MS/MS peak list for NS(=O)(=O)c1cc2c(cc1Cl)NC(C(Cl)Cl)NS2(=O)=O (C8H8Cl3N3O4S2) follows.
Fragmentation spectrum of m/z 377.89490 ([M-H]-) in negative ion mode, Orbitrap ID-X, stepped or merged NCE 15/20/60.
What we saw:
strong (>30%): 241.97919 305.94072
medium (5-30%): 115.02985 142.04073 178.01739 197.96547 214.96828 377.89393
weak (<5%): 151.00650 152.00174 167.00148
